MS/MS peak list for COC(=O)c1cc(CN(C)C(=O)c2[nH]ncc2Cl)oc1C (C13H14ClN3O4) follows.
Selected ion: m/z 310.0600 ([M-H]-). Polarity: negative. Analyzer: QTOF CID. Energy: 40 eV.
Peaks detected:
100.990 100 C3H2ClN2-
108.045 51
158.012 44 C5H5ClN3O-
150.056 42 C8H8NO2-
95.013 12 C5H3O2-
73.980 8
226.029 7
135.033 7
92.015 6
169.051 6
81.035 4 C5H5O-
182.082 4 C9H12NO3-
